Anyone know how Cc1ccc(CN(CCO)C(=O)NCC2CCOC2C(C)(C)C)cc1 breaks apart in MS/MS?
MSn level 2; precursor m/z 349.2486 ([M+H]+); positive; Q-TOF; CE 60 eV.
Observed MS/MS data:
# abundant [30-100%]
105.0707
# less abundant [5-30%]
77.0396; 79.0552; 103.0551
Collision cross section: 187.5
